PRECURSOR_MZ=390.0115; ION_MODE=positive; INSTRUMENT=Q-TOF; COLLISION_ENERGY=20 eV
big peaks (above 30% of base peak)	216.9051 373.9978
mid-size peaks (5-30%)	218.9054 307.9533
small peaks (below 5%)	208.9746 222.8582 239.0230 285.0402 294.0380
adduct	[M+H]+
neutral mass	389.0029
formula	C15H17BrClNO4
groups	carboxylic acid, amide, benzene ring, aryl chloride, aryl bromide
smiles	O=C(O)CCN(C(=O)c1ccc(Br)cc1Cl)C1CCOCC1
